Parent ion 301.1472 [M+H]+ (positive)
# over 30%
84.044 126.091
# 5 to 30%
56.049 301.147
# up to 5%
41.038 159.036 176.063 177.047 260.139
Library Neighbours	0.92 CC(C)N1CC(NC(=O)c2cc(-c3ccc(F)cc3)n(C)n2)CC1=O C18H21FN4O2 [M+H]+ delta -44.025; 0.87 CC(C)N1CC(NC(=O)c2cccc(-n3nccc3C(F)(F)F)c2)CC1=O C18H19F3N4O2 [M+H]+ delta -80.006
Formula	C13H18F2N4O2
Groups	amide; lactam; pyrazole
Smiles	CC(C)N1CC(NC(=O)c2cc(C(F)F)n(C)n2)CC1=O
Instrument	Orbitrap ID-X
Collision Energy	merged NCE 20/30/60
